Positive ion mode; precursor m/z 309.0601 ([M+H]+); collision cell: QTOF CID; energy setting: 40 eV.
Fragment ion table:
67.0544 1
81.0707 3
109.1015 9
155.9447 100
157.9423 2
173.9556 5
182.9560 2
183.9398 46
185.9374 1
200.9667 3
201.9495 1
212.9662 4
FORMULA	C14H17BrN2O
SMILES	O=C(c1ncccc1Br)N1CCCC12CCCC2
